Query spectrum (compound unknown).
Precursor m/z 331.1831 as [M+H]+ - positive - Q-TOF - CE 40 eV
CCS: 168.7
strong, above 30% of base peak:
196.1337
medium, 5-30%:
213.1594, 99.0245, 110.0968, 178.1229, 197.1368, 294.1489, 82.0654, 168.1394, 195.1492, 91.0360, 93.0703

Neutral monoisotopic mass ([M+H]+): 331.1831 - 1.0073 = 330.1758 Da
Formula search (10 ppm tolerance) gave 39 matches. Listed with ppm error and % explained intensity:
C16H24F2N2O3 +1.0 ppm, 95%
C16H27FN2O2S -5.8 ppm, 91%
C12H20F2N8O +9.1 ppm, 95%
Same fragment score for C16H24F2N2O3 and C12H20F2N8O; reported formula C16H24F2N2O3 (error +1.0 ppm, RDBE 5).
Fragments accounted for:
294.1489 C16H21FNO3+, loss of FH4N
213.1594 C11H21N2O2+, loss of C5H4F2O
196.1337 C11H18NO2+, loss of C5H7F2NO
178.1229 C11H16NO+, loss of C5H9F2NO2
110.0968 C7H12N+, loss of C9H13F2NO3
99.0245 C5H4FO+, loss of C11H21FN2O2
82.0654 C5H8N+, loss of C11H17F2NO3
Each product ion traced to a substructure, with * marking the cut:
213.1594 *N1CCC(CC2OCCC2C(N)=O)CC1
82.0654 *C1CCN(*)CC1
Verdict: NC(=O)C1CCOC1CC1CCN(C(=O)C2CC(F)(F)C2)CC1 (formula C16H24F2N2O3).
